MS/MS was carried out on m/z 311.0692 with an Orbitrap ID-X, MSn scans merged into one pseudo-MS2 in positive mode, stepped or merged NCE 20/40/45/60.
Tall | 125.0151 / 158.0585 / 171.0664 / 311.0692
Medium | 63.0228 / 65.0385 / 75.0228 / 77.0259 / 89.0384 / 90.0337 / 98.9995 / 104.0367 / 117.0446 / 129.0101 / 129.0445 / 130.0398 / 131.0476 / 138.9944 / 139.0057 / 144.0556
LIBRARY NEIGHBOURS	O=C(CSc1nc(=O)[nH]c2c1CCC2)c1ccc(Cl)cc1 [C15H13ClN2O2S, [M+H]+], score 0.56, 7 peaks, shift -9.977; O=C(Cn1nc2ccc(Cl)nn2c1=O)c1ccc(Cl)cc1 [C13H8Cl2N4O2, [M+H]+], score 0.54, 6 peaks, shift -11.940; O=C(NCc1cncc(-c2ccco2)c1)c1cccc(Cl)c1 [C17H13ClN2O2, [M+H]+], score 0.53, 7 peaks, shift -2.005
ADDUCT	[M+H]+
NEUTRAL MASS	310.0621
CANDIDATE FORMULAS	C12H16ClFO6 (-0.1 ppm), C16H11ClN4O (-0.7 ppm), C8H17F2O8P (-3.2 ppm), C15H15ClO5 (+3.6 ppm), C19H9F3O (+4.4 ppm); 40 CHNOPSFCl formulas within 5 ppm
FORMULA	C16H11ClN4O
DIAGNOSTIC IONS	125.0151 = chlorobenzyl
GROUPS	ketone, benzene ring, imidazole, aryl chloride
SMILES	O=C(Cn1c2ccccc2n2ncnc12)c1ccc(Cl)cc1
